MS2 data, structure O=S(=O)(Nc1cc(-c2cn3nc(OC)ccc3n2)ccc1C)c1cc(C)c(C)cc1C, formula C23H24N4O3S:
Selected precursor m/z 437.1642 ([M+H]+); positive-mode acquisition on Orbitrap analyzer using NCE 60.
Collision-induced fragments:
254.1164 100
223.0979 68 C13H11N4+
239.0929 19 C13H11N4O+
253.1088 18 C14H13N4O+
154.0415 7
224.1057 5
210.1027 4 C13H12N3+
145.0755 3
